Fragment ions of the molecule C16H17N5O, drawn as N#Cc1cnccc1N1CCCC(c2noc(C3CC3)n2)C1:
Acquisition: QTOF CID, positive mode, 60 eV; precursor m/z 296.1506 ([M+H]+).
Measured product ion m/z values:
132.056  100
158.072  30
105.046  29
118.053  25
79.043  24
120.056  23
104.038  22
170.073  15
